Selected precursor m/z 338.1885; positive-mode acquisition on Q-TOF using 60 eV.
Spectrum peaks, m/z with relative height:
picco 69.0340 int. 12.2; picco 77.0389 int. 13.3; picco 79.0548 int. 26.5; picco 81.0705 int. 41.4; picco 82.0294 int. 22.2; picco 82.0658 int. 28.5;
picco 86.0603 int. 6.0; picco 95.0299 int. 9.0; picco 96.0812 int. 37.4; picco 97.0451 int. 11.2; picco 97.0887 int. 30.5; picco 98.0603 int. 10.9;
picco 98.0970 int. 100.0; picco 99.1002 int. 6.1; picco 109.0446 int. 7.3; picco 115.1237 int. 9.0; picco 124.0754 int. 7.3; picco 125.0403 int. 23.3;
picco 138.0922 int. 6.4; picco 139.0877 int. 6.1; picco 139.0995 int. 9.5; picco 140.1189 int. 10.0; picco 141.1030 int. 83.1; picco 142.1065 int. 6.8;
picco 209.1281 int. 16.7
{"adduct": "[M+H]+", "candidate_formulas": "C17H24FN3O3 (+3.1 ppm), C15H26F3N3S (+3.8 ppm), C25H23N (-5.4 ppm), C20H23N3O2 (+6.5 ppm), C14H28FN3O3S (-6.9 ppm); 31 CHNOPSFCl formulas within 10 ppm", "formula": "C17H24FN3O3", "rdbe": "7", "smiles": "NC(=O)NCC1CCCCN1C(=O)CCCOc1ccccc1F", "name": "({1-[4-(2-fluorophenoxy)butanoyl]piperidin-2-yl}methyl)urea"}
